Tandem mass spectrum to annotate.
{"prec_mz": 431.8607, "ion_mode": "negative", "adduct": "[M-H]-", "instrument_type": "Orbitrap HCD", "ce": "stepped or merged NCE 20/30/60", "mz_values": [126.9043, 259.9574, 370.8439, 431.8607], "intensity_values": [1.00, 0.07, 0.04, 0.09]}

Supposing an [M-H]- ion, M works out to 431.8607 + 1.0073 = 432.8680 Da.
Elemental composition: C9H9I2NO3, +1.8 ppm, RDBE 5.
Fragment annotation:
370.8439 C8H5I2O-, loss of CH3NO2
259.9574 C8H7INO-, loss of CHIO2
Fragment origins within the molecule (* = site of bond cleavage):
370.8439 *C(*)Cc1cc(I)c(O)c(I)c1
Compound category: Organic acids and derivatives > Carboxylic acids and derivatives
Family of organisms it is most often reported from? Hominidae
Matched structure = 3,5-Diiodo-L-tyrosine, C9H9I2NO3, C(c1cc(I)c(O)c(I)c1)C(N)C(=O)O
